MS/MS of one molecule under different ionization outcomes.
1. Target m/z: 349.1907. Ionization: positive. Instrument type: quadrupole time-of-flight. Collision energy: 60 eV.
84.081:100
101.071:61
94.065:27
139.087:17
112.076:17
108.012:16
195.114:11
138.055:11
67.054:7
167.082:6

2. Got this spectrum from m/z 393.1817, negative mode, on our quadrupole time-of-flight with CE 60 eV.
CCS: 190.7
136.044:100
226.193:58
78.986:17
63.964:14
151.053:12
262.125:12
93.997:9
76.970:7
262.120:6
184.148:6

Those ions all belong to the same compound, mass 348.1834 from 349.1907 as [M+H]+, 348.1835 from 393.1817 as [M+HCOO]-.
Q: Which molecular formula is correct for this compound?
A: C14H28N4O4S
Q: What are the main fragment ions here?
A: from the [M+HCOO]- precursor, 226.193 C12H24N3O-, 151.053 C4H11N2O2S-, 136.044 C4H10NO2S-, 78.986 CH3O2S-, 63.964 O2S-
Q: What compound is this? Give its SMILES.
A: CC(C)N(CCCNC(=O)C1CCCN(C(N)=O)C1)S(C)(=O)=O
